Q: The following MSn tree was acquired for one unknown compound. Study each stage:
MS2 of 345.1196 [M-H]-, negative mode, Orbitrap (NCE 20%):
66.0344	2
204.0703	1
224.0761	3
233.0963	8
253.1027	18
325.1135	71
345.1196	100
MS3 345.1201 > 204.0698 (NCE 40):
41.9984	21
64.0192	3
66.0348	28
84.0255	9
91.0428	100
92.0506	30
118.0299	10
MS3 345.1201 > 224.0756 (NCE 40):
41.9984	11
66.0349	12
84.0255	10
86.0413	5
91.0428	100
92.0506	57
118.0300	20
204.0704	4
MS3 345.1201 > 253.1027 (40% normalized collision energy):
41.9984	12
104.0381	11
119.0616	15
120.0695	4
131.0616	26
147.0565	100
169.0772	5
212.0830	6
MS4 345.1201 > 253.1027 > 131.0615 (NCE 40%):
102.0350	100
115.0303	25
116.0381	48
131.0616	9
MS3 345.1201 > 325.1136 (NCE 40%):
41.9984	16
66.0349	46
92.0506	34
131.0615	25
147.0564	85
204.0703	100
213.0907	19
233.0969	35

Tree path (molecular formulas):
C14H19F2N4O2S- -(FH)-> C14H18FN4O2S-
Formula: C14H20F2N4O2S
Smiles: CN=S(=O)(c1ccc(NC(=O)N2CCC(F)(F)C2)cc1)N(C)C
